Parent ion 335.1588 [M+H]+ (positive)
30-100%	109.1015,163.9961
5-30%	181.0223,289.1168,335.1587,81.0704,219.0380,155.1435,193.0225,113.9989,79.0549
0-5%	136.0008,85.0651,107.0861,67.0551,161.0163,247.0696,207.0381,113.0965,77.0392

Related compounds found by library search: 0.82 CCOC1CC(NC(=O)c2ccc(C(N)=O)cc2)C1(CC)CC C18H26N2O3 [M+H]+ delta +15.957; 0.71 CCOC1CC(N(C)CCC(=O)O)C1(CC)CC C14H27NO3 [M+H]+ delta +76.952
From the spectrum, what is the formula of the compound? C15H21F3N2O3
Neutral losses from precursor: C2H6O (ethanol) to 289.1168
What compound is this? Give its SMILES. CCOC1CC(NC(=O)c2ncoc2C(F)(F)F)C1(CC)CC
Instrument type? Bruker timsTOF Pro 2
CE: 20/40/60 eV combined
CCS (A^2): 170.0
